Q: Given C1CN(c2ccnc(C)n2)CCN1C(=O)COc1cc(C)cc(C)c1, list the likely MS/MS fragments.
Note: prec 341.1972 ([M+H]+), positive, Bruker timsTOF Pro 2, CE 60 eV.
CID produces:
68.0496	4 "C4H6N+"
81.0448	15 "C4H5N2+"
93.0453	5 "C5H5N2+"
94.0527	13 "C5H6N2+"
95.0609	10 "C5H7N2+"
108.0682	4 "C6H8N2+"
109.0764	12 "C6H9N2+"
110.0718	13 "C5H8N3+"
122.0718	100 "C6H8N3+"
134.0719	38 "C7H8N3+"
136.0876	33 "C7H10N3+"
177.1142	33 "C9H13N4+"
Collision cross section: 179.0
